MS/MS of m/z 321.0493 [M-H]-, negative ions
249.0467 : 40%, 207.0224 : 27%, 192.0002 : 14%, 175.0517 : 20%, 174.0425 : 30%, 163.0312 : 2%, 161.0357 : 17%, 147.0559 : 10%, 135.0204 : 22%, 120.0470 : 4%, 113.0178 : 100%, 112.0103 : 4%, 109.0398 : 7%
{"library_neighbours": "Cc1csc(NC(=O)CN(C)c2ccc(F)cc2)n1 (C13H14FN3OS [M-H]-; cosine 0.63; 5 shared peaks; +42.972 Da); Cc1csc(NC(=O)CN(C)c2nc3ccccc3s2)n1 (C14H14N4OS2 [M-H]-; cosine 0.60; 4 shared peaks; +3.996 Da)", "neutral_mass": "322.0558", "candidate_formulas": "C8H17F2N2O5PS (+0.6 ppm), C13H20ClO3PS (+2.0 ppm), C13H14N4O2S2 (+2.4 ppm), C11H13F6O2P (+2.6 ppm), C10H20Cl2O7 (-6.3 ppm); 101 CHNOPSFCl formulas within 10 ppm", "formula": "C13H14N4O2S2", "smiles": "Cc1cnc(NC(=O)C2CC2C(=O)Nc2ncc(C)s2)s1", "instrument": "Bruker timsTOF Pro 2", "collision_energy": "40 eV", "ccs": "182.7"}
